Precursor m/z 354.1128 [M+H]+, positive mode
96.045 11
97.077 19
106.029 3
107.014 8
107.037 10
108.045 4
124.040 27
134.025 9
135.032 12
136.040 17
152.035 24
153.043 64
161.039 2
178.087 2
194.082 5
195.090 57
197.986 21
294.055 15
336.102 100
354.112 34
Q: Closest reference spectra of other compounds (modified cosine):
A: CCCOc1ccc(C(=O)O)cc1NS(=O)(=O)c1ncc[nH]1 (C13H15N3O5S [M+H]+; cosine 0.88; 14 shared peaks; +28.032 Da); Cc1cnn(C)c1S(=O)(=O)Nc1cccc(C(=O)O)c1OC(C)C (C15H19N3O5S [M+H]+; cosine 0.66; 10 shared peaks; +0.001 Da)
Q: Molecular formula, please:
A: C15H19N3O5S
Q: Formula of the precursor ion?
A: C15H20N3O5S+
Q: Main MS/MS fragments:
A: 336.102 C15H18N3O4S+; 294.055 C12H12N3O4S+; 197.986 C7H4NO4S+; 152.035 C7H6NO3+; 136.040 C7H6NO2+; 135.032 C7H5NO2+; 124.040 C6H6NO2+; 97.077 C5H9N2+
Q: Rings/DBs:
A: 8
Q: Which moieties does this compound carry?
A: carboxylic acid; aniline nitrogen; sulfonamide; benzene ring; pyrazole
Q: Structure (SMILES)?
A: C(=O)(O)c1ccc(OCCC)c(NS(=O)(=O)c2c(C)cnn2C)c1
Q: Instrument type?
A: Bruker timsTOF Pro 2
Q: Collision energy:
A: stepped 20/40/60 eV
Q: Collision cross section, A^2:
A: 179.3
